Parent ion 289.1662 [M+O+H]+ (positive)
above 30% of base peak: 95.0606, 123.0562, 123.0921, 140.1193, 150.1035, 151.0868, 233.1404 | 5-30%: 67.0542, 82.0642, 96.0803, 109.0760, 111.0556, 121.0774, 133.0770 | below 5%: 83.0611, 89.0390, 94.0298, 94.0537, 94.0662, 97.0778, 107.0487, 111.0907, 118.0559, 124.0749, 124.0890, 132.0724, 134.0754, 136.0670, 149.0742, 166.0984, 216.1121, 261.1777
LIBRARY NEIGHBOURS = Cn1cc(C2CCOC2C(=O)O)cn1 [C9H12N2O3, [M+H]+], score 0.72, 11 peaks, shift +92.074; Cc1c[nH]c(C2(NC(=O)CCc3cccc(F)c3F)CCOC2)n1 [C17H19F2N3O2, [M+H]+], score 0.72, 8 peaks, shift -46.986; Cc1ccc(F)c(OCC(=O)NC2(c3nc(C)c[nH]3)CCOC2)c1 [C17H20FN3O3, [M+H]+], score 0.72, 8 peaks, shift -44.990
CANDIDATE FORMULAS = C15H20N4O (+1.1 ppm), C8H17FN10 (+6.8 ppm), C9H22F2N4O3 (-7.3 ppm); 10 CHNOPSFCl formulas within 10 ppm
FORMULA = C15H20N4O
PRECURSOR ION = C15H21N4O2+
FRAGMENTS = 233.1404 C12H17N4O+; 151.0868 C8H11N2O+; 150.1035 C8H12N3+; 123.0921 C7H11N2+; 123.0562 C6H7N2O+
SMILES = Cn1ncc2c1CCCN(C(=O)CC1(C#N)CCC1)C2
NAME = 1-(2-{1-methyl-1H,4H,5H,6H,7H,8H-pyrazolo[4,3-c]azepin-5-yl}-2-oxoethyl)cyclobutane-1-carbonitrile
INSTRUMENT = Bruker timsTOF Pro 2
COLLISION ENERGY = 40 eV
CCS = 162.3
